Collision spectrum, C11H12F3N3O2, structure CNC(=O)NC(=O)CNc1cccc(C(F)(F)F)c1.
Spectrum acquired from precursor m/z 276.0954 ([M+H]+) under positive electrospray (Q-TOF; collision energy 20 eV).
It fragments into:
115.0513:350[C4H7N2O2+] 174.0537:999[C8H7F3N+] 219.0732:41[C9H10F3N2O+] 245.0535:99[C10H8F3N2O2+]
